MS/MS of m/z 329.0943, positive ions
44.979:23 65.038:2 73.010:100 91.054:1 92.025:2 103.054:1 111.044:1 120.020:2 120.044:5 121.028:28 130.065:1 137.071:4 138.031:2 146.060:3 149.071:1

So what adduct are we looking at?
[M+H]+
Provide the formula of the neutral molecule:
C17H16N2O3S
Determine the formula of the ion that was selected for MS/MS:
C17H17N2O3S+
Write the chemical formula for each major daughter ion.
137.071 C7H9N2O+; 121.028 C7H5O2+; 120.044 C7H6NO+; 73.010 C3H5S+; 44.979 CHS+
Can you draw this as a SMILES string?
O=C(NN=Cc1cccc(OC2CSC2)c1)c1ccccc1O
Instrument:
Orbitrap ID-X
Which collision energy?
NCE 60%
